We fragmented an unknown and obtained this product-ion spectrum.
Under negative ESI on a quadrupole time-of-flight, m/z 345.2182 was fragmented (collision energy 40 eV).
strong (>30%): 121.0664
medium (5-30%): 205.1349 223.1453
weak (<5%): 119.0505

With [M-H]- as the ion type, we get M = 345.2182 + 1.0073 = 346.2255.
Even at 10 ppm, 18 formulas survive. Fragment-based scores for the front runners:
C20H30N2O3 -0.5 ppm, 100%
C13H30N8OS -2.5 ppm, 100%
C16H26N8O +7.3 ppm, 100%
Although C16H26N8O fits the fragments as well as C20H30N2O3 does, the formula is C20H30N2O3 (-0.5 ppm, RDBE 7).
So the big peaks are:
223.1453 C12H19N2O2-, loss of C8H10O
205.1349 C12H17N2O-, loss of C8H12O2
121.0664 C8H9O-, loss of C12H20N2O2
Parts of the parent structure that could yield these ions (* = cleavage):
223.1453 *CCC(=O)NC1(C(N)=O)CCC(C)(C)CC1
121.0664 *Oc1ccc(C)c(C)c1
Verdict: Cc1ccc(OCCC(=O)NC2(C(N)=O)CCC(C)(C)CC2)cc1C (formula C20H30N2O3).
